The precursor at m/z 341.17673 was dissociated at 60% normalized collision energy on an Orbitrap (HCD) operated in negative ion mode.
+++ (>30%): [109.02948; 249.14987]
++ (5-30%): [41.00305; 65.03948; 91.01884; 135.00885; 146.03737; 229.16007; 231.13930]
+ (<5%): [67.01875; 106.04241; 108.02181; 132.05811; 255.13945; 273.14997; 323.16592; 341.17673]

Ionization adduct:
[M-H]-
What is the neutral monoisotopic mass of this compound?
342.1831
The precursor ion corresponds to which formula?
C21H25O4-
Write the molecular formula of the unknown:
C21H26O4
How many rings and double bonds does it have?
9
Likely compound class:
Organooxygen compounds
What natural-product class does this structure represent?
Polyketides; Aromatic polyketides
In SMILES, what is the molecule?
O=C(CCCCCCCCc1ccc(O)cc1)c1c(O)cccc1O
Title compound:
Malabaricone B
Taxonomic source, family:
Myristicaceae
